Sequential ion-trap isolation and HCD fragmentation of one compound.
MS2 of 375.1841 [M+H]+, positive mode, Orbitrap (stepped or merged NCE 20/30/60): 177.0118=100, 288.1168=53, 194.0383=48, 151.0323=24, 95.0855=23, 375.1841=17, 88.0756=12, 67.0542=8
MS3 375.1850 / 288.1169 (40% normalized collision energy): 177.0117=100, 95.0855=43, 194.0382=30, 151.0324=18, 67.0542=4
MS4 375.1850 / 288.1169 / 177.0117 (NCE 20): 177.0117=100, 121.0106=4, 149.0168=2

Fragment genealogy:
C19H27N4O2S+, minus C4H9NO gives C15H18N3OS+, minus C7H13N gives C8H5N2OS+
formula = C19H26N4O2S
smiles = CC(NC(=O)c1ccc(-c2ccn[nH]2)s1)C1(N2CCOCC2)CCCC1
